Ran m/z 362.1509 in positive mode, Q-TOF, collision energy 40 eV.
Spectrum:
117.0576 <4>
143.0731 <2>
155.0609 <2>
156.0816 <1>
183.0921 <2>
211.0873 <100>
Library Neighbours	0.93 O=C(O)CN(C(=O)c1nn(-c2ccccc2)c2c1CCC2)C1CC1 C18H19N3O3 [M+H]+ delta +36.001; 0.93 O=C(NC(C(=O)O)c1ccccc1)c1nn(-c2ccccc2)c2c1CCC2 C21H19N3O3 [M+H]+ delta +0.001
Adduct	[M+H]+
Candidate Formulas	C12H21FN7O3P (+2.4 ppm), C21H19N3O3 (+2.7 ppm), C14H16FN9O2 (+7.0 ppm), C15H24FN3O4S (-9.8 ppm); 81 CHNOPSFCl formulas within 10 ppm
Formula	C21H19N3O3
Fragments	211.0873 C13H11N2O+; 117.0576 C8H7N+
Smiles	CC(=O)Nc1ccc(OC(=O)c2nn(-c3ccccc3)c3c2CCC3)cc1
